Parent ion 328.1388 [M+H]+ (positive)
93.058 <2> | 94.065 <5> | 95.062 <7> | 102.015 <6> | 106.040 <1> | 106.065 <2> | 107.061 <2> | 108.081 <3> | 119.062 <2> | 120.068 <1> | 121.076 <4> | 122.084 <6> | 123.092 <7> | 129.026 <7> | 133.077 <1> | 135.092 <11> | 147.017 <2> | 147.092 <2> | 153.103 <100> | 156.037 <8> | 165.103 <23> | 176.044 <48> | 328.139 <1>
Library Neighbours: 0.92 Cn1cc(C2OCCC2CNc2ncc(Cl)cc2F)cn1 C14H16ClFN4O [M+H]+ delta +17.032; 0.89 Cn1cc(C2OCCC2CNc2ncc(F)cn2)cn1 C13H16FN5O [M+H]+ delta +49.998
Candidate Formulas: C13H23F2NO4S (-0.2 ppm), C14H16F3N5O (+2.5 ppm), C13H27Cl2N3S (+3.8 ppm); 40 CHNOPSFCl formulas within 10 ppm
Formula: C14H16F3N5O
Fragments: 176.044 C6H5F3N3+; 165.103 C9H13N2O+; 153.103 C8H13N2O+
Smiles: Cn1cc(C2OCCC2CNc2nccc(C(F)(F)F)n2)cn1
Name: rac-N-{[(2R,3S)-2-(1-methyl-1H-pyrazol-4-yl)oxolan-3-yl]methyl}-4-(trifluoromethyl)pyrimidin-2-amine
Instrument: Bruker timsTOF Pro 2
Collision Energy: 20/40/60 eV combined
Ccs: 169.2
